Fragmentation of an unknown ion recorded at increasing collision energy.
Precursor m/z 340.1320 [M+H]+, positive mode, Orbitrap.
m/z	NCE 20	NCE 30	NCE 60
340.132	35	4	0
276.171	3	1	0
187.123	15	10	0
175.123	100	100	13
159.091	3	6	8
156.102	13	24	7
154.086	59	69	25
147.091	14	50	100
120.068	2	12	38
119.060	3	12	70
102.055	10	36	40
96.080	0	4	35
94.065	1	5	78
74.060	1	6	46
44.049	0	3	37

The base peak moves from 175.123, C11H15N2+, at the lowest energy to 147.091, C9H11N2+, at the highest.
{"formula": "C15H21N3O4S", "smiles": "COC(=O)CN1CCC(N2c3ccccc3N(C)S2(=O)=O)CC1"}
